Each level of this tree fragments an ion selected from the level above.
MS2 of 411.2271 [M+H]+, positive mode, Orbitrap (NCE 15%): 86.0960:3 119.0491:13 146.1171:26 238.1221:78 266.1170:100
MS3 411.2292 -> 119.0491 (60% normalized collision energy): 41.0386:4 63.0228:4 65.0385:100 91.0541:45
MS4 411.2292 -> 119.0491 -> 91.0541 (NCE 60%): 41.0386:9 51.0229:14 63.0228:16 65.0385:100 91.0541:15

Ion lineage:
C24H31N2O4+ -(C16H24N2O3)-> C8H7O+ -(CO)-> C7H7+
formula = C24H30N2O4
smiles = COC(=O)C(CC(C)C)NC(=O)C(Cc1ccccc1)NC(=O)c1ccc(C)cc1
